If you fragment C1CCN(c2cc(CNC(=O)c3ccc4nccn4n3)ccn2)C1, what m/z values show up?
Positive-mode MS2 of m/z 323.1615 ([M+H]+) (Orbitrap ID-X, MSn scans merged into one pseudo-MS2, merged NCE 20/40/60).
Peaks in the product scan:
[63.0228[8][C5H3+] 65.0384[6] 70.0650[3][C4H8N+] 92.0493[3][C6H6N+] 118.0524[4][C7H6N2+] 120.0554[26][C6H6N3+] 120.0680[5][C7H8N2+] 132.0681[4][C8H8N2+] 132.0806[5][C9H10N+] 133.0759[30][C8H9N2+] 134.0963[4] 151.0500[6] 161.1072[22][C10H13N2+] 162.0661[18][C8H8N3O+] 162.1150[9][C10H14N2+] 177.1261[3][C10H15N3+] 202.0974[10][C11H12N3O+] 204.1131[59][C11H14N3O+] 321.1457[4] 323.1611[100][C17H19N6O+]]
